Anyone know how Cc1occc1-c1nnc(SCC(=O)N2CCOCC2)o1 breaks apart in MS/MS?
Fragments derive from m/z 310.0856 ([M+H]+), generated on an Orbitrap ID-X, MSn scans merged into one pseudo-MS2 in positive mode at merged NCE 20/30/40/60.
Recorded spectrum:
Dominant, > 30 %	109.0283 163.0502 223.0173
Intermediate, 5–30 %	43.0179 52.0307 53.0386 88.0755 100.0755 106.0287 107.0364 107.0490 118.0320 149.0345 151.0502 160.0427 310.0856
Minor, ≤ 5 %	70.0649 79.0416 86.0598 132.0477
